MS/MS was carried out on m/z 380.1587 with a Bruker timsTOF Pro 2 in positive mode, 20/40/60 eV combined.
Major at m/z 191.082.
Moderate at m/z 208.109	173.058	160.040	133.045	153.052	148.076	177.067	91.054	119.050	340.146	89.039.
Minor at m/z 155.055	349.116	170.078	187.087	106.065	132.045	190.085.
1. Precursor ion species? [M+H]+
2. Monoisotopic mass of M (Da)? 379.1508
3. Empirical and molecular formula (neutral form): C19H20F3N3O2
4. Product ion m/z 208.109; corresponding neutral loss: C9H7F3
5. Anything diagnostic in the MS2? 91.054 = benzyl/tropylium
6. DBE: 10
7. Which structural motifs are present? amide; urea; benzene ring; trifluoromethyl
8. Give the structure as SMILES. CNC(=O)c1cccc(CNC(=O)NC(C)c2ccc(C(F)(F)F)cc2)c1
9. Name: N-methyl-3-[({[(1R)-1-[4-(trifluoromethyl)phenyl]ethyl]carbamoyl}amino)methyl]benzamide
